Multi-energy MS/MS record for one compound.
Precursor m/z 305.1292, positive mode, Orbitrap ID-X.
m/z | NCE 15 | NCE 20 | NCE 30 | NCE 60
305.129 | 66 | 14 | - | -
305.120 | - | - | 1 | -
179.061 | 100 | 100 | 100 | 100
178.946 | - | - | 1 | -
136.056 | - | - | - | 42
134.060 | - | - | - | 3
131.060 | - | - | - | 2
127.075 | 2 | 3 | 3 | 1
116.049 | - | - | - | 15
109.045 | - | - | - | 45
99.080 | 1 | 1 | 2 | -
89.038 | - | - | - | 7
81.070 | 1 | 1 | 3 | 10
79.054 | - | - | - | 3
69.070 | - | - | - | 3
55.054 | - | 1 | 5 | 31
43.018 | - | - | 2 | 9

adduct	[M+H]+
fragments	179.061 C9H8FN2O+, 136.056 C8H7FN+, 116.049 C8H6N+, 109.045 C7H6F+, 81.070 C6H9+, 55.054 C4H7+
formula	C16H17FN2O3
smiles	CC1CC(C(=O)Nc2nc(-c3ccccc3F)co2)CCO1
